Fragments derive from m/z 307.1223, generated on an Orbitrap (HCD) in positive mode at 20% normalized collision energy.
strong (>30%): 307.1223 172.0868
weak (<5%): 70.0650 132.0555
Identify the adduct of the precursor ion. [M+H]+
Which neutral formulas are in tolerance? C14H18N4O2S (-0.1 ppm), C11H22ClF3N2S (+1.9 ppm), C16H19ClN2O2 (+5.0 ppm); 22 CHNOPSFCl formulas within 5 ppm
Determine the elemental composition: C14H18N4O2S
Annotation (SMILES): CN(C1CCN(c2ccc(C#N)cn2)C1)S(=O)(=O)C1CC1
